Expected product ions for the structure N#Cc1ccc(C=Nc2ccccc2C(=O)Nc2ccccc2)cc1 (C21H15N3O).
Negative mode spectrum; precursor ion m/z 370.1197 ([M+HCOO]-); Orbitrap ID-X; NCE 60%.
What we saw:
dominant [> 30 %]: 102.034 [C7H4N-]; 232.063 [C15H8N2O-]. intermediate [5–30 %]: 44.998. minor [≤ 5 %]: 92.050 [C6H6N-]; 127.029 [C8H3N2-]; 145.040 [C8H5N2O-]; 146.024; 196.076 [C13H10NO-].
